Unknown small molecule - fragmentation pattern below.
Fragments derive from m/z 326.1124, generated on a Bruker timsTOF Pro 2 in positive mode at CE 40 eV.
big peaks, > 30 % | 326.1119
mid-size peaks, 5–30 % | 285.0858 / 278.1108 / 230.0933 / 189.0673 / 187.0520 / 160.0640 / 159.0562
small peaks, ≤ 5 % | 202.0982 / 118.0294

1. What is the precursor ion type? [M+H]+
2. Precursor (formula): C15H15F3N3O2+
3. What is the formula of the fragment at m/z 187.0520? C10H7N2O2+
4. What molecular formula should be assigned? C15H14F3N3O2
5. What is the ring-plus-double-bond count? 9
6. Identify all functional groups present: amide; benzene ring; pyrrolidine; pyrimidine; trifluoromethyl
7. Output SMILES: Cc1nc2cc(C(=O)N3CCCC3C(F)(F)F)ccc2c(=O)[nH]1
